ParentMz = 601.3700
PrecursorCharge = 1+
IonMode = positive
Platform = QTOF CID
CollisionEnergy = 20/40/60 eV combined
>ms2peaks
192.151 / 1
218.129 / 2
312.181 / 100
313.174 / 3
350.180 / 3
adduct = [2M+Na]+
formula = C15H23N5O
fragments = 312.181 C15H23N5NaO+
rdbe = 7
smiles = CCc1nnc(C2CCCN(Cc3n[nH]cc3C)C2C)o1
